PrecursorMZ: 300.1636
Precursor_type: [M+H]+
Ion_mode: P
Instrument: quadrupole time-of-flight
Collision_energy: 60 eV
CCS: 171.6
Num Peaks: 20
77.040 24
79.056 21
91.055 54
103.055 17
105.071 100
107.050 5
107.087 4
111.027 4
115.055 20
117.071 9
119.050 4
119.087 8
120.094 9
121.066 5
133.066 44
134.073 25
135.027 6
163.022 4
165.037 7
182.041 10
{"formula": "C15H25NO3S", "smiles": "O(CC)c1cc(C)c(C(C)C)cc1S(=O)(=O)NC(C)C", "name": "2-ethoxy-4-methyl-N,5-bis(propan-2-yl)benzene-1-sulfonamide"}
